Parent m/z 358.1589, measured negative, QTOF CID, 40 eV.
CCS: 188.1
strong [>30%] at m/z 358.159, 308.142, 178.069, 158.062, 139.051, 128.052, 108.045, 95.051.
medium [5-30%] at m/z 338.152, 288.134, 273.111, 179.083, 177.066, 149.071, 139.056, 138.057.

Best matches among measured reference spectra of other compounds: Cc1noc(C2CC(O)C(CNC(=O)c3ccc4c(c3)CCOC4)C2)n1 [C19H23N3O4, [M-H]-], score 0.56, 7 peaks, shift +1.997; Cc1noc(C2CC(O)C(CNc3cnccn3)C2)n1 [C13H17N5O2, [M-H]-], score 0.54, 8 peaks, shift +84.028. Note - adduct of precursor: [M-H]-. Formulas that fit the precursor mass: C9H23F2N9O2S (-0.5 ppm), C16H23F2N3O4 (+1.4 ppm), C13H24F3N3O5 (-1.8 ppm), C11H27ClFN7OS (-2.4 ppm), C14H25N5O4S (+9.6 ppm); 65 CHNOPSFCl formulas within 10 ppm. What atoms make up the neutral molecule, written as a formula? C16H23F2N3O4. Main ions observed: 308.142 C15H19FN3O3-; 288.134 C15H18N3O3-; 178.069 C7H10F2NO2-; 158.062 C7H9FNO2-; 149.071 C8H9N2O-; 139.051 C6H7N2O2-; 128.052 C6H7FNO-; 108.045 C6H6NO-. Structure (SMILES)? Cc1noc(C2CC(O)C(CNC(=O)C(F)(F)C3CCOCC3)C2)n1.
